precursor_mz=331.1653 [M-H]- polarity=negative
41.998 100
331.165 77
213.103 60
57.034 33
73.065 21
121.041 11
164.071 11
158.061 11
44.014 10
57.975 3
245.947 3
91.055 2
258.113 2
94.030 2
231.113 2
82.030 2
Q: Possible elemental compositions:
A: C13H25ClN6O2 (-0.5 ppm), C18H24N2O4 (-3.1 ppm), C10H26ClFN6O3 (-4.0 ppm); 18 CHNOPSFCl formulas within 5 ppm
Q: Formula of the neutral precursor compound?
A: C18H24N2O4
Q: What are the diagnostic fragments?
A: 41.998 = cyanate
Q: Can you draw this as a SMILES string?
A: CC(C)(C)OC(=O)N1CC2CC1C(C(=O)O)N2Cc1ccccc1
Q: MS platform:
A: Orbitrap ID-X, MSn scans merged into one pseudo-MS2
Q: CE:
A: merged NCE 20/30/40/60
